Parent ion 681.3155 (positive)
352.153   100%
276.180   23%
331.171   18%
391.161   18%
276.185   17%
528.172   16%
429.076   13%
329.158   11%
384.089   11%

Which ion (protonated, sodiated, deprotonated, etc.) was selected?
[2M+Na]+
What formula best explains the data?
C19H23NO4
Fragment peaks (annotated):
352.153 C19H23NNaO4+
MS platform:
Bruker timsTOF Pro 2
Collision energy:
40 eV
CCS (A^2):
243.4
